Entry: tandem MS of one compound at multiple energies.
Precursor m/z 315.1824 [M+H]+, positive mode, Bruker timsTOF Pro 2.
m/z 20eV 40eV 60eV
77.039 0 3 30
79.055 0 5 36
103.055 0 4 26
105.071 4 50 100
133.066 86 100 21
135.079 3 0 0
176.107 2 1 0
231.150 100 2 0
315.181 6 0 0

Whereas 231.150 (C14H19N2O+) is the most intense fragment under gentle conditions, 105.071 (C8H9+) prevails under harsh ones.
{"fragments": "231.150 C14H19N2O+; 133.066 C9H9O+; 105.071 C8H9+; 103.055 C8H7+; 77.039 C6H5+", "formula": "C17H22N4O2", "name": "1-(3,5-dimethylbenzoyl)-4-[(3-methyl-1,2,4-oxadiazol-5-yl)methyl]piperazine", "smiles": "Cc1cc(C)cc(C(=O)N2CCN(Cc3nc(C)no3)CC2)c1"}
